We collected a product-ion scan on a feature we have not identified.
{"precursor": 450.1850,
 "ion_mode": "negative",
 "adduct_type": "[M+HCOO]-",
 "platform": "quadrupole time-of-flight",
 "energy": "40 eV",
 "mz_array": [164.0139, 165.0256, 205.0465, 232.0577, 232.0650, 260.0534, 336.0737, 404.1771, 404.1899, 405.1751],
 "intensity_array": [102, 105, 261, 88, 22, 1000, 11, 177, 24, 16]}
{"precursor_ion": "C22H26F2N3O5-", "formula": "C21H25F2N3O3", "smiles": "CC(O)CN1CCN(C(=O)NCc2ccc(Oc3ccccc3F)c(F)c2)CC1"}
